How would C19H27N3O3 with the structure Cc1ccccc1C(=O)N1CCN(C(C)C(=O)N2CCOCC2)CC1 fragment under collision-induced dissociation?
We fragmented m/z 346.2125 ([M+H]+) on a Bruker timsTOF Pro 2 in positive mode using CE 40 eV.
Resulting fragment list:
91.055 14 C7H7+
119.050 100 C8H7O+
188.107 3 C12H14NO+
231.150 23 C14H19N2O+
Collision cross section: 189.7
